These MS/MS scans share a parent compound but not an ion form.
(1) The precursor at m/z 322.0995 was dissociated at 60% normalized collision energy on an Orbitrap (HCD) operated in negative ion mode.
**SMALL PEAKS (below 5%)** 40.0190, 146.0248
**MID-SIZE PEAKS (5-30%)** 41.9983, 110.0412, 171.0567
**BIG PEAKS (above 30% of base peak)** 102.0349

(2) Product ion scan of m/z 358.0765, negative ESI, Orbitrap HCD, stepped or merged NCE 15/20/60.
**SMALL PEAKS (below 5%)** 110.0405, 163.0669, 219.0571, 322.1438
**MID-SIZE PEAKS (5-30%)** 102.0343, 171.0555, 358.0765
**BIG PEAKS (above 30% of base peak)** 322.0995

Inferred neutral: 323.1068 from 322.0995 as [M-H]-; 323.1071 from 358.0765 as [M+Cl]-
formula	C18H14FN3O2
fragments	from the [M+Cl]- precursor, 322.0995 C18H13FN3O2-, 171.0555 C10H7N2O-, 163.0669 C9H8FN2-, 102.0343 C7H4N-
smiles	N#Cc1ccc(C(=O)NC2CCN(c3ccc(F)cc3)C2=O)cc1
